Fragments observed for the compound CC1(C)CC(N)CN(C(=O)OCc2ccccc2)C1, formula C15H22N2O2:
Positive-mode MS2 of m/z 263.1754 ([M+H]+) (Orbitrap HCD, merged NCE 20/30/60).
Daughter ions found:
263.175:12[C15H23N2O2+] 246.149:4[C15H20NO2+] 202.159:18[C14H20N+] 156.102:3[C8H14NO2+] 112.112:6[C7H14N+] 91.054:100[C7H7+] 65.038:2[C5H5+]
